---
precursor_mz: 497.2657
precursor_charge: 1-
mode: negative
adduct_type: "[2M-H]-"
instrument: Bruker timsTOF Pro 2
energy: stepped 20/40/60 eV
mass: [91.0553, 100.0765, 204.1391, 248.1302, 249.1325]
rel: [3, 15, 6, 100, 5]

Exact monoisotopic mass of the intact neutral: 249.1365
MolecularFormula: C14H19NO3
Give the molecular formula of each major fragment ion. 248.1302 C14H18NO3-, 204.1391 C13H18NO-, 100.0765 C5H10NO-
Moieties: carboxylic acid, amide, benzene ring
What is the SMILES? CCC(C)C(=O)NCCc1cccc(C(=O)O)c1
